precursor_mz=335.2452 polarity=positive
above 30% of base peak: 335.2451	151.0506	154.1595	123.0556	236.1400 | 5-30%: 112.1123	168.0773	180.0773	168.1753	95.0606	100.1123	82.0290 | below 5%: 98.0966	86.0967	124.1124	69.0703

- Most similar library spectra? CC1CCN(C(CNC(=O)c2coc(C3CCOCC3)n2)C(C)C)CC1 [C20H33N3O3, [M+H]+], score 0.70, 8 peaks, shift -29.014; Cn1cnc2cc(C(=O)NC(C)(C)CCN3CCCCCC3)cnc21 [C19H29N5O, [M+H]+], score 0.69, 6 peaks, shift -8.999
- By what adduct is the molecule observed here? [M+H]+
- Which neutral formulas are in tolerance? C15H31FN4O3 (-0.3 ppm), C18H30N4O2 (+3.1 ppm), C17H34O6 (+7.1 ppm), C13H28F2N8 (-7.7 ppm), C23H30N2 (-8.9 ppm); 12 CHNOPSFCl formulas within 10 ppm
- Identify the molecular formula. C18H30N4O2
- Identify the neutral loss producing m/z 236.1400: C6H13N
- Propose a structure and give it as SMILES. C1CC(C)CCN1C(CNC(=O)c1nc(C)c(C)[nH]c1=O)C(C)C
- Proper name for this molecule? 5,6-dimethyl-N-[3-methyl-2-(4-methylpiperidin-1-yl)butyl]-3-oxo-3,4-dihydropyrazine-2-carboxamide
- Instrument: Bruker timsTOF Pro 2
- Which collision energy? stepped 20/40/60 eV
- CCS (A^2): 186.2
